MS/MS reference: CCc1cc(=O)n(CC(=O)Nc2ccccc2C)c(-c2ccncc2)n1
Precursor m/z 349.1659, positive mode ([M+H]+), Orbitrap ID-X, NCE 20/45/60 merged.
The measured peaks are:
202.0974	100
349.1654	98
121.0401	6
105.0446	5
214.0976	4
187.0738	3
184.0870	3
98.0597	2
